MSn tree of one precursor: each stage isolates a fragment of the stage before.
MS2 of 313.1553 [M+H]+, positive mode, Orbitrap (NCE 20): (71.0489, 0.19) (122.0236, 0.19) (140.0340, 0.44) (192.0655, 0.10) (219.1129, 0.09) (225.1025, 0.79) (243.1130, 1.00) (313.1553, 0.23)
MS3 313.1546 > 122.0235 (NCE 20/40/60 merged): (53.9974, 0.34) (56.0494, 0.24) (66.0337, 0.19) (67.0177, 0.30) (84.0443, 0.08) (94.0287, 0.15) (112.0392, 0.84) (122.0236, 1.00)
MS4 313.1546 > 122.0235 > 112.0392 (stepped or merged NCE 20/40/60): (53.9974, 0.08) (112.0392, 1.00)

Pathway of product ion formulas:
C18H21N2O3+ -(C12H17NO)-> C6H4NO2+
FORMULA: C18H20N2O3
SMILES: Cc1ccc(NC(=O)c2cccnc2OC2CCOC2)cc1C
